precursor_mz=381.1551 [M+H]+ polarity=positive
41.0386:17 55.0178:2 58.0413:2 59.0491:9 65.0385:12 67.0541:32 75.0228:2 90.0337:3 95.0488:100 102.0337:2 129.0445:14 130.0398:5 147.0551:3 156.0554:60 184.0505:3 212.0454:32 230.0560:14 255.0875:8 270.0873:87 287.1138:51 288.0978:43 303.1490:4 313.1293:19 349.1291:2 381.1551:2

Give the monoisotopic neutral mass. 380.1485. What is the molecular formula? C20H20N4O4. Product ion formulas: 287.1138 C14H15N4O3+; 270.0873 C14H12N3O3+; 156.0554 C9H6N3+; 95.0488 C6H7O+; 67.0541 C5H7+. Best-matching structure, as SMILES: COCCn1c(=O)c2cc(C(=O)NC(C)c3ccco3)nn2c2ccccc21. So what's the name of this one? N-[1-(FURAN-2-YL)ETHYL]-5-(2-METHOXYETHYL)-4-OXO-4H,5H-PYRAZOLO[1,5-A]QUINOXALINE-2-CARBOXAMIDE. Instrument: Orbitrap ID-X, MSn scans merged into one pseudo-MS2. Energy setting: merged NCE 15/20/40/60.
